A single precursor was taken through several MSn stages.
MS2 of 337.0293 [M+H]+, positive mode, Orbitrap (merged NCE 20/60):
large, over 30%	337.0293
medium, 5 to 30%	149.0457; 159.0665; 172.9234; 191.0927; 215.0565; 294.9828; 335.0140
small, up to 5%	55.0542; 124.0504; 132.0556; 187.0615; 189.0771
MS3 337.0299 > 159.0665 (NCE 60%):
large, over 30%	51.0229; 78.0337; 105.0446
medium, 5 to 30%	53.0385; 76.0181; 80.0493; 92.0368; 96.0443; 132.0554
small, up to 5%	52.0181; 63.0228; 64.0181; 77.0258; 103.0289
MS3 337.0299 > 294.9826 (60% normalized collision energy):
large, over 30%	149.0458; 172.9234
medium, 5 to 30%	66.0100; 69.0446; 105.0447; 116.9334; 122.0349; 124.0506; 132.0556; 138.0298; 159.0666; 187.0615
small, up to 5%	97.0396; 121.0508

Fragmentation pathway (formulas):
C13H14BrN4O2+ -(C5H7BrO2)-> C8H7N4+
C13H14BrN4O2+ -(C3H6)-> C10H8BrN4O2+
Write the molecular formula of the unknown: C13H13BrN4O2
Can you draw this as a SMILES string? O=C(Nc1cnc(N2CCCC2)nc1)c1ccc(Br)o1
